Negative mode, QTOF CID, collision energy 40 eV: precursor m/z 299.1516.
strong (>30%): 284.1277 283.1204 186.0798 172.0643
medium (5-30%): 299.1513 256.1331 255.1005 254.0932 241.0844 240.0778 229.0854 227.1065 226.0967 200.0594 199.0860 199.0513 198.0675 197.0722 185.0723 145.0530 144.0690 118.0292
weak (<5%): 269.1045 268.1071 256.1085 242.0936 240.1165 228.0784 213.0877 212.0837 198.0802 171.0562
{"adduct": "[M-H]-", "neutral_mass": "300.1586", "fragments": "284.1277 C15H16N4O2-; 283.1204 C15H15N4O2-; 199.0860 C12H11N2O-; 186.0798 C11H10N2O-; 172.0643 C10H8N2O-", "formula": "C16H20N4O2", "groups": "amide; methoxy; secondary amine; benzene ring; piperazine; imidazole", "smiles": "COc1cccc(-c2nc(C(=O)N3CCNCC3)c(C)[nH]2)c1"}
